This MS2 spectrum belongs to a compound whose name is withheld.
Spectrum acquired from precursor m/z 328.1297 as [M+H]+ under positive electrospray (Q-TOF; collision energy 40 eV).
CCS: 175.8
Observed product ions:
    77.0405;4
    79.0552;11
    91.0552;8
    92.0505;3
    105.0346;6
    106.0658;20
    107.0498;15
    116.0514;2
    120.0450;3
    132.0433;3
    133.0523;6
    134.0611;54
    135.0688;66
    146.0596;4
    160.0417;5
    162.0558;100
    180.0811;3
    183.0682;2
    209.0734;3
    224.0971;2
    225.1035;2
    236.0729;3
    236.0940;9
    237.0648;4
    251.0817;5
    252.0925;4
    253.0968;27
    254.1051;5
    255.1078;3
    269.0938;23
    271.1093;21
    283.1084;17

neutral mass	327.1219
formula	C17H17N3O4
groups	amide, benzene ring, pyridine
smiles	c1cc(NC(=O)c2cc(C3CC3)[nH]c(=O)c2)ccc1OCC(N)=O
